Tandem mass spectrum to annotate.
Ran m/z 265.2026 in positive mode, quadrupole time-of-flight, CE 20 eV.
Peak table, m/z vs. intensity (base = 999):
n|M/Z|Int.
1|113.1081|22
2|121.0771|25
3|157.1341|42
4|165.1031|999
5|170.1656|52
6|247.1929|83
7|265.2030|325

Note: [M+H]+ assumed; M = 265.2026 - 1.0073 = 264.1953 Da.
At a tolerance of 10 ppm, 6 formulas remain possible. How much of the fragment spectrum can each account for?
C14H24N4O +1.2 ppm, 100%
C11H25FN4O2 -3.1 ppm, 16%
C12H29N2O2P -5.1 ppm, 12%
C13H29ClN2O -5.7 ppm, 7%
C13H28O5 +6.2 ppm, 7%
Formula C14H24N4O matches the most product ion signal (+1.2 ppm, 5 rings plus double bonds).
Can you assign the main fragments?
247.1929 C14H23N4+, loss of water (H2O)
170.1656 C9H20N3+, loss of C5H5NO
165.1031 C9H13N2O+, loss of C5H12N2
157.1341 C8H17N2O+, loss of C6H8N2
Verdict: CN1CCN(CC(O)CN(C)c2ccccn2)CC1 (formula C14H24N4O).
